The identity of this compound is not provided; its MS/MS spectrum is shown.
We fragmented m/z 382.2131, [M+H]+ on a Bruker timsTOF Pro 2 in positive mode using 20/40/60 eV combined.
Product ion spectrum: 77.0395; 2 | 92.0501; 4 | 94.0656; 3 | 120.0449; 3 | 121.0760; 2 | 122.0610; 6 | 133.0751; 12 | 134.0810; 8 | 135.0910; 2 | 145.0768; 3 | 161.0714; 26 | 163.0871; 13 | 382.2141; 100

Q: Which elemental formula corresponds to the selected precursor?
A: C22H28N3O3+
Q: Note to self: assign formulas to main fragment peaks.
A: 163.0871 C9H11N2O+; 161.0714 C9H9N2O+; 133.0751 C8H9N2+; 122.0610 C7H8NO+; 92.0501 C6H6N+
Q: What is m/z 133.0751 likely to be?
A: C8H9N2+
Q: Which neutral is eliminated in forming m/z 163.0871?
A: C13H17NO2
Q: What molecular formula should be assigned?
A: C22H27N3O3
Q: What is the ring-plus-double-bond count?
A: 11
Q: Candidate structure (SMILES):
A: Cc1ncc(C(=O)N2CC(COc3ccccc3)OC(C)(C)C2)c(C2CC2)n1
